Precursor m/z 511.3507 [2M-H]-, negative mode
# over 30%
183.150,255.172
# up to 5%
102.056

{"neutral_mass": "256.1787", "formula": "C13H24N2O3", "fragments": "255.172 C13H23N2O3-; 183.150 C10H19N2O-", "groups": "carboxylic acid; amide; tertiary amine; piperidine", "smiles": "CCCN1CCCCC1C(=O)N(C)CCC(=O)O", "instrument": "Bruker timsTOF Pro 2", "collision_energy": "stepped 20/40/60 eV", "ccs": "231.1"}
